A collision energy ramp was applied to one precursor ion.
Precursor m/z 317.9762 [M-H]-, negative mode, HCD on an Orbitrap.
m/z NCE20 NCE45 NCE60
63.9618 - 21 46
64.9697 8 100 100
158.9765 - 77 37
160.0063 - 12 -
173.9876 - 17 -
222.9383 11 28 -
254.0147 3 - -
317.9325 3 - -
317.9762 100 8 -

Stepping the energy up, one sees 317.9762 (C12H10Cl2NO3S-) lose its lead to 64.9697 (HO2S-).
What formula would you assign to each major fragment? 222.9383 C7H5Cl2O2S-, 160.0063 C5H6NO3S-, 158.9765 C7H5Cl2-, 64.9697 HO2S-, 63.9618 O2S-. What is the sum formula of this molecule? C12H11Cl2NO3S. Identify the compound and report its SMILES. Cc1cc(Cl)c(Cl)cc1S(=O)(=O)NCc1ccco1.
